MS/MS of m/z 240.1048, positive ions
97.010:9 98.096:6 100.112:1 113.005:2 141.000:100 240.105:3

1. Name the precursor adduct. [M+H]+
2. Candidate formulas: C7H18ClN5S (+1.6 ppm), C12H17NO2S (-2.0 ppm), C9H15F2NO4 (+2.5 ppm), C10H11F2N5 (-3.0 ppm)
3. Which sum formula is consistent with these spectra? C12H17NO2S
4. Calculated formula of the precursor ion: C12H18NO2S+
5. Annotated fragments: 141.000 C6H5O2S+, 98.096 C6H12N+, 97.010 C5H5S+
6. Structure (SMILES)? CC1CCCCN1Cc1ccc(C(=O)O)s1
7. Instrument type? Orbitrap ID-X
8. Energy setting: 30% (normalized)
